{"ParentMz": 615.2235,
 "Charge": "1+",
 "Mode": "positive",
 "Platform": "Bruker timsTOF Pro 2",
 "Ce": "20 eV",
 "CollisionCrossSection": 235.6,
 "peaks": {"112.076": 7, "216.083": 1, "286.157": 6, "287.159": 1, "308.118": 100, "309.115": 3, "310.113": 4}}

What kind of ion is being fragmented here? [2M+H]+
Formula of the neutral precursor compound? C15H18ClN3O2
For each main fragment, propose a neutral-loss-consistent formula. 112.076 C6H10NO+
How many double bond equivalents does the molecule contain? 8
Which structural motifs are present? lactam, urea, benzene ring, aryl chloride
Connectivity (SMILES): CCN1CC(NC(=O)N2Cc3ccc(Cl)cc3C2)CC1=O
